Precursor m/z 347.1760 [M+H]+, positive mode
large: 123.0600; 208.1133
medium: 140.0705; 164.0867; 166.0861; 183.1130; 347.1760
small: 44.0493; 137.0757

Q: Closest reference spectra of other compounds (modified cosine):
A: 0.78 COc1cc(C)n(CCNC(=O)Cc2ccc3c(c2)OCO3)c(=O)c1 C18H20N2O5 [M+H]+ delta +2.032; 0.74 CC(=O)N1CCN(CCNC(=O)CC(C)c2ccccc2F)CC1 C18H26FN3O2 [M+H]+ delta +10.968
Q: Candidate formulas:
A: C19H23FN2O3 (-1.6 ppm), C20H27O3P (-3.1 ppm), C19H26ClF3 (+3.5 ppm), C21H27ClO2 (-3.6 ppm), C12H28F2N4OS2 (+4.2 ppm); 28 CHNOPSFCl formulas within 5 ppm
Q: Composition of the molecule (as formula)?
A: C19H23FN2O3
Q: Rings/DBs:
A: 9
Q: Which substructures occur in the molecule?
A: amide, methoxy, benzene ring, pyridine, aryl fluoride
Q: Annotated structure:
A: c1(=O)cc(OC)cc(C)n1CCNC(=O)CCc1ccc(F)c(C)c1
Q: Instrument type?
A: Orbitrap ID-X
Q: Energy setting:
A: stepped or merged NCE 20/30/60
